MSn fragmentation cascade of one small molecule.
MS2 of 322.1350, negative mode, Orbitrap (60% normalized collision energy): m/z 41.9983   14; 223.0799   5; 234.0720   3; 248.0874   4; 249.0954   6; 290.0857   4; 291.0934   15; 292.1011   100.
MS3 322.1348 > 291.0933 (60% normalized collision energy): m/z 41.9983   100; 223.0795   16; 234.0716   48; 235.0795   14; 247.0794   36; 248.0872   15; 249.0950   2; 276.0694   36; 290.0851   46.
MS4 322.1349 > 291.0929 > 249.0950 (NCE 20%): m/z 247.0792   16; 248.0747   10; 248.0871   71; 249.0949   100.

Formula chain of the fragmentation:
C19H17FN3O- -(CH5N)-> C18H12FN2O- -(CNO)-> C17H12FN-
Question: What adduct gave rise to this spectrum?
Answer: [M-H]-
Question: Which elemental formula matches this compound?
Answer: C19H18FN3O
Question: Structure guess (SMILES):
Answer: CNCc1ccc(-c2[nH]c3cc(F)cc4c3c2CCNC4=O)cc1
Question: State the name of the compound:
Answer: Rucaparib
